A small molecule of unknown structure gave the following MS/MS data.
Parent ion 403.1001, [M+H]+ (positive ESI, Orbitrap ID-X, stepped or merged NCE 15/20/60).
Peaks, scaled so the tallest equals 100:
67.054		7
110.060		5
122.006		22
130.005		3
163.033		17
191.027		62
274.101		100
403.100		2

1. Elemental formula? C19H19ClN4O2S
2. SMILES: Cn1nc(-c2cccs2)cc1C(=O)N1CCCC(Oc2ccncc2Cl)C1
